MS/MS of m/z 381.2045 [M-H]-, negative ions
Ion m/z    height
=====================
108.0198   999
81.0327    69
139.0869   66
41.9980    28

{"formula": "C20H26N6O2", "diagnostic_ions": "41.9980 = cyanate", "smiles": "O=C(Nc1cnn(Cc2ccncc2)c1)C1CCCN(C(=O)N2CCCC2)C1", "instrument": "Orbitrap ID-X", "collision_energy": "60% (normalized)"}
